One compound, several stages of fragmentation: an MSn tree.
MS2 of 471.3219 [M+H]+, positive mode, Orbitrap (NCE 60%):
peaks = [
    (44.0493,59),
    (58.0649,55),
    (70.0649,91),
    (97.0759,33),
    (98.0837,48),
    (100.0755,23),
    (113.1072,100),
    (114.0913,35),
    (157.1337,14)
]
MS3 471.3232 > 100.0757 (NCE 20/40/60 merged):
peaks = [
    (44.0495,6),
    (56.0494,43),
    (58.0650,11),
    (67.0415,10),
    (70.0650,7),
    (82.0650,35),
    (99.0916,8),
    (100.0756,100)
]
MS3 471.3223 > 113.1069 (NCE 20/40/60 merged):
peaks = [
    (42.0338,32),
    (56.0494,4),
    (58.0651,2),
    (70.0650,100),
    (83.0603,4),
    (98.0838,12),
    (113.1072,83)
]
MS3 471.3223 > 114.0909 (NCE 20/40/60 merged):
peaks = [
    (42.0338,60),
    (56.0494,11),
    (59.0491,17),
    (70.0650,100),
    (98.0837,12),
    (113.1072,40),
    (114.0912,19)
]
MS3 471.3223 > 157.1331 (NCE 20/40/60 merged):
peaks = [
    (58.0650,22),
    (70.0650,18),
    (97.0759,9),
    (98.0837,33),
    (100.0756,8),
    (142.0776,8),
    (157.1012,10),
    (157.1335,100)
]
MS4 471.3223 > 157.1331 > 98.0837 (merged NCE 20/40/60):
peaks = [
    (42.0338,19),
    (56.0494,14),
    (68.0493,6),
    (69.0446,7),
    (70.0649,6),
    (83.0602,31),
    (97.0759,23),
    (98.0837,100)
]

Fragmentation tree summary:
C28H43N2O4+ -(C23H33NO3)-> C5H10NO+
C28H43N2O4+ -(C22H30O4)-> C6H13N2+
C28H43N2O4+ -(C22H31NO3)-> C6H12NO+
C28H43N2O4+ -(C20H26O3)-> C8H17N2O+ -(C3H7O)-> C5H10N2+
1. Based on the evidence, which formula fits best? C28H42N2O4
2. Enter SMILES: Cc1cc(C)c(OCC(O)CN2CCN(CC(O)COc3c(C)cc(C)cc3C)CC2)c(C)c1
